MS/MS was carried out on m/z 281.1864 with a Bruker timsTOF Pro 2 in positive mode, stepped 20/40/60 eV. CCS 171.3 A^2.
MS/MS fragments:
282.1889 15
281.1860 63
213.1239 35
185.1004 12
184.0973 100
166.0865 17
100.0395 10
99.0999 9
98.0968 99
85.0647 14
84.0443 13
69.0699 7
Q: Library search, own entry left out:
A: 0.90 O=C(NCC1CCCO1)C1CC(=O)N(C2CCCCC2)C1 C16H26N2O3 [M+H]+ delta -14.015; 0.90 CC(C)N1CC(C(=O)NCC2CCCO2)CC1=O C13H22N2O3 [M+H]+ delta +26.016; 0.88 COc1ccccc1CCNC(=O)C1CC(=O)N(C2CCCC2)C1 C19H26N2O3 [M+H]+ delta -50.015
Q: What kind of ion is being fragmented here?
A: [M+H]+
Q: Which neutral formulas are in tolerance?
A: C15H24N2O3 (+1.5 ppm), C12H25FN2O4 (-2.5 ppm), C13H29O4P (-4.4 ppm), C15H27ClF2 (+7.8 ppm), C15H24F4 (-8.2 ppm); 12 CHNOPSFCl formulas within 10 ppm
Q: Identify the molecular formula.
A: C15H24N2O3
Q: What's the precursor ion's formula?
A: C15H25N2O3+
Q: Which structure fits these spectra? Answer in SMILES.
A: O=C(NCC1CCCO1)C1CC(=O)N(C2CCCC2)C1
